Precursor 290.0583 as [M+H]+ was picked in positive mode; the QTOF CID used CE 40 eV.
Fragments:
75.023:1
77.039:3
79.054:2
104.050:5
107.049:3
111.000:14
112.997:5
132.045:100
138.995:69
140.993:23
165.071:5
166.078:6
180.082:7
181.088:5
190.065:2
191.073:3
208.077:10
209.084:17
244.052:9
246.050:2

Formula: C15H12ClNO3
Smiles: O=C(O)Cc1cccc(NC(=O)c2ccccc2Cl)c1
